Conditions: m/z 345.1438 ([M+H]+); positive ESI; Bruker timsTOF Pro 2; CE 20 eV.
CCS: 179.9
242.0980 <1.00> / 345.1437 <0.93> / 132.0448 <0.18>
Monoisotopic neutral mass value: 344.1359. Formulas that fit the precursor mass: C19H21FN2OS (+1.9 ppm), C8H22Cl2N10O (+2.9 ppm), C14H16N8O3 (+5.8 ppm), C16H25O6P (-6.8 ppm), C20H22FO2P (+6.9 ppm); 71 CHNOPSFCl formulas within 10 ppm. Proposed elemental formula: C19H21FN2OS. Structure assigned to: 2-fluoro-3-methyl-N-{2-[(thiomorpholin-4-yl)methyl]phenyl}benzamide. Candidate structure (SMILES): Cc1cccc(C(=O)Nc2ccccc2CN2CCSCC2)c1F.
